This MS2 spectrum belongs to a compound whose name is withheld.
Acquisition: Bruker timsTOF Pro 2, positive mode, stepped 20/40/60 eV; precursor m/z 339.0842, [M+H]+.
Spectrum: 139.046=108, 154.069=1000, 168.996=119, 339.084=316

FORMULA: C15H18N2O3S2
SMILES: C(C)c1nc(CCNC(=O)c2ccc(C(=O)OC)s2)sc1C
